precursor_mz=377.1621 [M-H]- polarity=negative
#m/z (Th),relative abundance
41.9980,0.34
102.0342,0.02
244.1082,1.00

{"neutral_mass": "378.1692", "formula": "C21H22N4O3", "fragments": "244.1082 C13H14N3O2-, 41.9980 CNO-", "smiles": "CCOc1ncc(C)c2c1C(c1ccc(C#N)cc1OC)C(C(N)=O)=C(C)N2", "name": "Finerenone", "instrument": "Orbitrap ID-X", "collision_energy": "NCE 20%"}
